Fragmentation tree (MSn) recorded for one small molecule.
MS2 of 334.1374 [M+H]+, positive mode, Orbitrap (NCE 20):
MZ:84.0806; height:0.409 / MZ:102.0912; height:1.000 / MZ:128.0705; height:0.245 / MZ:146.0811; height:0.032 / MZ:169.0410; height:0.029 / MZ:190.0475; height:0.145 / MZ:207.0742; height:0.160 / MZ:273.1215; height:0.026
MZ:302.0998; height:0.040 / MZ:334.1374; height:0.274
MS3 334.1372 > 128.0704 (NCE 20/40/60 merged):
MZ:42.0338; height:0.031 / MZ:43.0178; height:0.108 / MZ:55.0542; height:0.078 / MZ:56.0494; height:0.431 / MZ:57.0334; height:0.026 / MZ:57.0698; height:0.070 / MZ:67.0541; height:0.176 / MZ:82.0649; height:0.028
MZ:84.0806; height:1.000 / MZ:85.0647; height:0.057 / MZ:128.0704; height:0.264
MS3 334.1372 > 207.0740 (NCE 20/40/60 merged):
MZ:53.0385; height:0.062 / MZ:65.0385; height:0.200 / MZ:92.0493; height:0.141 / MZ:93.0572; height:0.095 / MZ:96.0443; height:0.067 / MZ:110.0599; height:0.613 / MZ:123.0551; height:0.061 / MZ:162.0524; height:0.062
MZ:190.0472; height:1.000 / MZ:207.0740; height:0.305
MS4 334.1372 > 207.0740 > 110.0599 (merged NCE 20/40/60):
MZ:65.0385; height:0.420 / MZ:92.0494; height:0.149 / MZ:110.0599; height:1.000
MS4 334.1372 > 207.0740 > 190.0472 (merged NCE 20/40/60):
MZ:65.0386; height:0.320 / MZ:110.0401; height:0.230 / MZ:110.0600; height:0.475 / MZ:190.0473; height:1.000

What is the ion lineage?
C14H19F3N3O3+ -(C8H9F3N2O)-> C6H10NO2+
C14H19F3N3O3+ -(C6H9NO2)-> C8H10F3N2O+ -(C2H2F3N)-> C6H8NO+
C14H19F3N3O3+ -(C6H9NO2)-> C8H10F3N2O+ -(H3N)-> C8H7F3NO+
FORMULA: C14H18F3N3O3
NAME: 3-hydroxy-N-{[2-(2,2,2-trifluoroethoxy)pyridin-3-yl]methyl}piperidine-1-carboxamide
SMILES: O=C(NCc1cccnc1OCC(F)(F)F)N1CCCC(O)C1
